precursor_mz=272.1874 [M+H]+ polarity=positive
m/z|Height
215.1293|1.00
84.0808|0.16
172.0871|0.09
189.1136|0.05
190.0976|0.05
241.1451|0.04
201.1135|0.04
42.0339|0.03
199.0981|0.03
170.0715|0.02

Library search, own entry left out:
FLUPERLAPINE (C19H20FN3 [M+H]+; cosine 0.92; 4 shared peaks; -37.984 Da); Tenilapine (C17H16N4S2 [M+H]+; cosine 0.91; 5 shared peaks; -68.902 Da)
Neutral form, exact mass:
271.1797
Possible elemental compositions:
C15H21N5 (+1.6 ppm), C12H22FN5O (-2.6 ppm)
Write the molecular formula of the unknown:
C15H21N5
PRECURSOR_FORMULA:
C15H22N5+
Which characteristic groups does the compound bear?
tertiary amine; benzene ring; piperazine; pyrimidine
Proposed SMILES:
CN1CCN(c2nc(N(C)C)c3ccccc3n2)CC1
MS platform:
Orbitrap ID-X
Collision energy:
45% (normalized)
